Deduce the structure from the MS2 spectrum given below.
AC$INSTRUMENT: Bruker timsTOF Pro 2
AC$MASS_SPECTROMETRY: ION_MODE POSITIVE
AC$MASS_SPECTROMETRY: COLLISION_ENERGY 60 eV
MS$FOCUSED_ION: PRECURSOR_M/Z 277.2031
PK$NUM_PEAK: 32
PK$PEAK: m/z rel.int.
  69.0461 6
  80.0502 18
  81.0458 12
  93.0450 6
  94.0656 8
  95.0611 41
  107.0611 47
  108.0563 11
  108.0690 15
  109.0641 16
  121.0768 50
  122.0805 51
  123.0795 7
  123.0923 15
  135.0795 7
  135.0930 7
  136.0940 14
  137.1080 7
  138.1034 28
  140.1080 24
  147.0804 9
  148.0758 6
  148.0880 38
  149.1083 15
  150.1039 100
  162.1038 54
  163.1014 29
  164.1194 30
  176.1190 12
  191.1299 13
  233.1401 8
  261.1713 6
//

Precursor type [M+H]+; M(neutral) = 277.2031 - 1.0073 = 276.1958 Da.
The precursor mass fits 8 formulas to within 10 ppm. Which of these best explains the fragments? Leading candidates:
C12H25FN4O2 -1.2 ppm, 16%
C15H24N4O +2.9 ppm, 91%
C13H29N2O2P -3.0 ppm, 49%
C14H29ClN2O -3.7 ppm, 38%
C8H21FN10 +8.5 ppm, 51%
Preferred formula C15H24N4O -- +2.9 ppm, RDBE 6, strongest fragment support.
Assign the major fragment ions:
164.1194 C9H14N3+, loss of C6H11NO
162.1038 C9H12N3+, loss of C6H13NO
150.1039 C8H12N3+, loss of C7H13NO
148.0880 C8H10N3+, loss of C7H15NO
140.1080 C8H14NO+, loss of C7H11N3
138.1034 C7H12N3+, loss of C8H13NO
121.0768 C7H9N2+, loss of C8H16N2O
107.0611 C6H7N2+, loss of C9H18N2O
95.0611 C5H7N2+, loss of C10H18N2O
Conclusion: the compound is C1(CC)C(=O)N(CC)CCN1c1ccnc(C(C)C)n1, formula C15H24N4O.
